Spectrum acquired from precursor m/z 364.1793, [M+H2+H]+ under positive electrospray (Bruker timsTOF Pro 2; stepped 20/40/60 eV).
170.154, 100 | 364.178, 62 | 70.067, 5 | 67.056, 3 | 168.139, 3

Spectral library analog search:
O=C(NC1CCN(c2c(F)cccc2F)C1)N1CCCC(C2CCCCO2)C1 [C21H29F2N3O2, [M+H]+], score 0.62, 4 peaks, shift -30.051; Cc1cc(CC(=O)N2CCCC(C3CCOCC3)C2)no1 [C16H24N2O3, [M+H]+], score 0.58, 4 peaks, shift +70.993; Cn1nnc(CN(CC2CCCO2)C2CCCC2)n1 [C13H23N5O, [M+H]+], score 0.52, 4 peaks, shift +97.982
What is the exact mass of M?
361.1557
Anyone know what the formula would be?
C19H24ClN3O2
What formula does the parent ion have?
C19H27ClN3O2+
Mass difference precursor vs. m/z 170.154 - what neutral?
C9H7ClN2O
What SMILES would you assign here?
N#Cc1ccc(NC(=O)CCN2CCC(C3CCCO3)CC2)cc1Cl
Compound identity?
N-(3-chloro-4-cyanophenyl)-3-[4-(oxolan-2-yl)piperidin-1-yl]propanamide
